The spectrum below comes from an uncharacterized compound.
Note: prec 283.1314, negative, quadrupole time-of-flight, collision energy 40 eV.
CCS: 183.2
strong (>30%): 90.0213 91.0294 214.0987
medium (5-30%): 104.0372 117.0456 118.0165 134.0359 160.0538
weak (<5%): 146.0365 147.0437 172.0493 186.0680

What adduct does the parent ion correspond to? [M-H]-. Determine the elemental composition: C14H16N6O. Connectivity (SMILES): N#Cc1c[nH]c(C(=O)N2CCC(Cn3ccnn3)CC2)c1.
